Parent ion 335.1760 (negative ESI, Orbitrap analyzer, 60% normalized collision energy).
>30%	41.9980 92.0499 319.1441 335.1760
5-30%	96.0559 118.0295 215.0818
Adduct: [M-H]-
Neutral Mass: 336.1838
Formula: C21H24N2O2
Name: 4-isopropyl-N-[4-(1-pyrrolidinylcarbonyl)phenyl]benzamide
Smiles: c1cc(NC(=O)c2ccc(C(C)C)cc2)ccc1C(=O)N1CCCC1
